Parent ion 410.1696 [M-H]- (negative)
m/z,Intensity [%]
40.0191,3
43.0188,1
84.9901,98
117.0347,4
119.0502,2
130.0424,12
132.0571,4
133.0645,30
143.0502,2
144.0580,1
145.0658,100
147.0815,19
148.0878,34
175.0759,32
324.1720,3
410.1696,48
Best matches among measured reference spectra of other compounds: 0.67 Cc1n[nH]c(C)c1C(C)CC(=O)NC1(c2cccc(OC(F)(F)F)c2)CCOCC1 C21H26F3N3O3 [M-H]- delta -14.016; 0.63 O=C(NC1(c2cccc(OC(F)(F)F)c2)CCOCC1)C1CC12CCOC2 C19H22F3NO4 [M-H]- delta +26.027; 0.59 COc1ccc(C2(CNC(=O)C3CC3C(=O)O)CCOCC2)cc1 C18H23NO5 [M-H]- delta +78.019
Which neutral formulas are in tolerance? C20H24F3N3O3 (-0.2 ppm), C16H30ClN3O7 (-0.9 ppm), C12H26ClF4N7O2 (-0.9 ppm); 56 CHNOPSFCl formulas within 5 ppm
Determine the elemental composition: C20H24F3N3O3
What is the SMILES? Cc1c(CCC(=O)NC2(c3cccc(OC(F)(F)F)c3)CCOCC2)cnn1C
Instrument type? Orbitrap ID-X, MSn scans merged into one pseudo-MS2
CE: merged NCE 20/30/40/60
